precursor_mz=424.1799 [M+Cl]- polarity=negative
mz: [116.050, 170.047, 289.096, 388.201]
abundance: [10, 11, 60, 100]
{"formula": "C24H27N3O2", "smiles": "Cc1cccc(C(=O)Nc2c(C(=O)N3CCC(C)CC3)[nH]c3ccc(C)cc23)c1", "instrument": "Orbitrap ID-X", "collision_energy": "stepped or merged NCE 15/20/60"}
